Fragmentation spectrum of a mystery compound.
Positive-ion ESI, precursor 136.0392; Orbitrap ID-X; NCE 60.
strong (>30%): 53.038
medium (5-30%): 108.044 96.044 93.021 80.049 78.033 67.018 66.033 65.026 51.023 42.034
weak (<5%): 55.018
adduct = [M+H-H2O]+
precursor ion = C7H6NO2+
formula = C7H7NO3
groups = carboxylic acid; pyridine
name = 1-methyl-2-oxo-1,2-dihydropyridine-3-carboxylic acid
smiles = Cn1cccc(C(=O)O)c1=O
